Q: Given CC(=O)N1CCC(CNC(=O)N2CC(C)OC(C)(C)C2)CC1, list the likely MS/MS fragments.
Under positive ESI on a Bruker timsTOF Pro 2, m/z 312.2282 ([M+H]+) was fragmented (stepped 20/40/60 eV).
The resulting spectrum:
73.065:4[C4H9O+] 84.045:3[C4H6NO+] 95.086:4[C7H11+] 98.097:15[C6H12N+] 110.097:2[C7H12N+] 112.113:34[C7H14N+] 130.123:97[C7H16NO+] 139.124:3[C8H15N2+] 140.108:2[C8H14NO+] 141.103:18[C7H13N2O+] 156.103:15[C8H14NO2+] 157.134:4[C8H17N2O+] 183.114:34[C9H15N2O2+] 240.171:7[C12H22N3O2+] 294.218:4[C16H28N3O2+] 312.229:100[C16H30N3O3+]
CCS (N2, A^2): 177.9
